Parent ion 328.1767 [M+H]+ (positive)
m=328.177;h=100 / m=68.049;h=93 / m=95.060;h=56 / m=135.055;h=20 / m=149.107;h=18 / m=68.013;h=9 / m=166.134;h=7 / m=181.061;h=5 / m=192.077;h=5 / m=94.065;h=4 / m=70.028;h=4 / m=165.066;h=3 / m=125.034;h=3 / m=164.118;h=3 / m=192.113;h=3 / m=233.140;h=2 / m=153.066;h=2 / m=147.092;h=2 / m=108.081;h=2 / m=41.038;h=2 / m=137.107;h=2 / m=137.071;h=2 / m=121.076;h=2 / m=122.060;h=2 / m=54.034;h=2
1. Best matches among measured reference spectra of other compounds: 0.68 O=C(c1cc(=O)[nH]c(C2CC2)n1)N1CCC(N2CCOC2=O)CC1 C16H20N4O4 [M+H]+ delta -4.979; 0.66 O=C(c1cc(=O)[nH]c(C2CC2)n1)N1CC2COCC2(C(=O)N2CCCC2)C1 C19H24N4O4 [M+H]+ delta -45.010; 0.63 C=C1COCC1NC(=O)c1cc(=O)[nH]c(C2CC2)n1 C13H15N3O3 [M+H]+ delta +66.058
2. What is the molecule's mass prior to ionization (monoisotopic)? 327.1695
3. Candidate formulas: C13H26FNO7 (+0.3 ppm), C17H21N5O2 (-0.3 ppm), C16H25NO6 (+3.8 ppm); 14 CHNOPSFCl formulas within 5 ppm
4. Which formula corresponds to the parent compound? C17H21N5O2
5. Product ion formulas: 149.107 C9H13N2+, 135.055 C7H7N2O+, 95.060 C5H7N2+, 68.049 C4H6N+, 68.013 C3H2NO+
6. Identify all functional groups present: amide; pyrrolidine; pyrazole; pyrimidine
7. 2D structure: Cn1cc(CC2CCN(C(=O)c3cc(=O)[nH]c(C4CC4)n3)C2)cn1
8. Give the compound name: 2-cyclopropyl-6-{3-[(1-methyl-1H-pyrazol-4-yl)methyl]pyrrolidine-1-carbonyl}-3,4-dihydropyrimidin-4-one
9. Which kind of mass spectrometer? Orbitrap ID-X
10. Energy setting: merged NCE 20/45/60
